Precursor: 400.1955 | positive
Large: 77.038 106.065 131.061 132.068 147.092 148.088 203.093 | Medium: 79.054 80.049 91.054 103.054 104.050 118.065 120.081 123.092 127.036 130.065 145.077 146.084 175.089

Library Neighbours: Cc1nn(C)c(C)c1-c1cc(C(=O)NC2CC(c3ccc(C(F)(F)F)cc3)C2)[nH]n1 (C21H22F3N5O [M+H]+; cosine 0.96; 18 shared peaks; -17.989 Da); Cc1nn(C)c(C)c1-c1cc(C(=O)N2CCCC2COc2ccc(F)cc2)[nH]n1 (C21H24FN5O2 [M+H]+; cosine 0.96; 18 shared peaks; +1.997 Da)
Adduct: [M+H]+
Neutral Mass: 399.1871
Candidate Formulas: C21H23F2N5O (+2.9 ppm), C16H23F6N5 (+6.2 ppm), C17H32Cl2FN3O2 (+6.7 ppm), C16H26FN7O2S (+7.4 ppm); 78 CHNOPSFCl formulas within 10 ppm
Formula: C21H23F2N5O
Diagnostic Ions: 91.054 = benzyl/tropylium; 77.038 = phenyl
Smiles: Cc1nn(C)c(C)c1-c1cc(C(=O)N2CCCC2Cc2cc(F)ccc2F)[nH]n1
Instrument: Bruker timsTOF Pro 2
Collision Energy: 60 eV
Ccs: 200.2
